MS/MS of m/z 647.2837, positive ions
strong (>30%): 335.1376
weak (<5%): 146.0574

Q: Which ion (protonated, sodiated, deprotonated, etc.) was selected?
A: [2M+Na]+
Q: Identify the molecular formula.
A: C18H20N2O3
Q: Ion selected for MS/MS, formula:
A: C36H40N4NaO6+
Q: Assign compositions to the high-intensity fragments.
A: 335.1376 C18H20N2NaO3+
Q: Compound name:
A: N-(2,3,4,5-tetrahydro-1-benzoxepin-3-yl)-4,5,6,7-tetrahydro-1,2-benzoxazole-3-carboxamide
Q: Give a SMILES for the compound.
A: O=C(NC1CCc2ccccc2OC1)c1noc2c1CCCC2
Q: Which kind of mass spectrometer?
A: Bruker timsTOF Pro 2
Q: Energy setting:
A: 60 eV
Q: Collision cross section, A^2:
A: 276.6
